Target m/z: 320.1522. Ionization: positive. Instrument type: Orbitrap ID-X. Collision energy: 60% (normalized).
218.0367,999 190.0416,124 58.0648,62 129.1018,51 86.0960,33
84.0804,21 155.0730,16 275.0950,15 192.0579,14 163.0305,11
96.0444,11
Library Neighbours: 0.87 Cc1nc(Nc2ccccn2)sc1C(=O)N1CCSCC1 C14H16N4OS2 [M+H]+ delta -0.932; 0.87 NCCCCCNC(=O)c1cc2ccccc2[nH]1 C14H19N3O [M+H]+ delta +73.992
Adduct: [M+H]+
Neutral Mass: 319.1451
Formula: C17H22ClN3O
Fragments: 218.0367 C12H9ClNO+; 190.0416 C11H9ClN+; 129.1018 C6H13N2O+; 86.0960 C5H12N+; 58.0648 C3H8N+
Smiles: CN(C)CCCNC(=O)c1cc(-c2ccc(Cl)cc2)cn1C
